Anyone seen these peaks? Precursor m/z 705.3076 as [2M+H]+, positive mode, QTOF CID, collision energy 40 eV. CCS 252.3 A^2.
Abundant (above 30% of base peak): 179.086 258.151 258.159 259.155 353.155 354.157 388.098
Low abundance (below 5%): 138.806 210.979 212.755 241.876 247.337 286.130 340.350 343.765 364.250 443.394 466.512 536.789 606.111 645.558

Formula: C14H28N2O4S2
Smiles: CS(=O)(=O)NC1CCCN(S(=O)(=O)CCC2CCCCC2)C1
